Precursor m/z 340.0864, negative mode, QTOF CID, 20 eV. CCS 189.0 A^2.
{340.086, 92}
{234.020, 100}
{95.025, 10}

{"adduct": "[M-H]-", "formula": "C18H16ClN3O2", "fragments": "234.020 C11H7ClN2O2-; 95.025 C4H3N2O-", "smiles": "CC(NC(=O)Cc1coc(-c2ccc(Cl)cc2)n1)c1cccnc1"}
